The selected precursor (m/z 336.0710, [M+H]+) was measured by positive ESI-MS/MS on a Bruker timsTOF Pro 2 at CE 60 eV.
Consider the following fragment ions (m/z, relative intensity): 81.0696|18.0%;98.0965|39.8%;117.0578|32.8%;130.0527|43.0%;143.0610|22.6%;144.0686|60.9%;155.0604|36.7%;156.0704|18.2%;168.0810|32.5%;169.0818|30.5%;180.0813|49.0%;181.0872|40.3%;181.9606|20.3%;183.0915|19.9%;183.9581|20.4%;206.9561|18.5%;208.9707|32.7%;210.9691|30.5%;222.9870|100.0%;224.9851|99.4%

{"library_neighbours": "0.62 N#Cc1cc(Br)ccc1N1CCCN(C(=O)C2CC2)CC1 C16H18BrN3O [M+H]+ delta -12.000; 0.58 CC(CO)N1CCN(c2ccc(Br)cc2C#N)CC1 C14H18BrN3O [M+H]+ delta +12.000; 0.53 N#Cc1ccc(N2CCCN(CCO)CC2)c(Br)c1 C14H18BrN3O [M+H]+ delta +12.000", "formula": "C15H18BrN3O", "smiles": "CC(=O)NCC1CCCN(c2ccc(Br)cc2C#N)C1"}
